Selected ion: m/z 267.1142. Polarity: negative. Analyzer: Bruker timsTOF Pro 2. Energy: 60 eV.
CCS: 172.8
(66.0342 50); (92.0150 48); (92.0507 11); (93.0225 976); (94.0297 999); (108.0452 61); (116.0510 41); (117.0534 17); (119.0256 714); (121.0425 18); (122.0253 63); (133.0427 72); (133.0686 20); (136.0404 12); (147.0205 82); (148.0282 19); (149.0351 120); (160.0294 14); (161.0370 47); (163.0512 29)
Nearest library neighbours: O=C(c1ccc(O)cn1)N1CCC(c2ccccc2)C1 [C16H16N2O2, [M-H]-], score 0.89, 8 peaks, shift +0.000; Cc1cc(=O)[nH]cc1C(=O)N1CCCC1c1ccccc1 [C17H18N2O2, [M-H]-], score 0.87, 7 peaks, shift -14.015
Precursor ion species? [M-H]-
What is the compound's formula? C16H16N2O2
Best-matching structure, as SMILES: O=C(c1cncc(O)c1)N1CCC(c2ccccc2)C1
Putative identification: 5-(3-phenylpyrrolidine-1-carbonyl)pyridin-3-ol
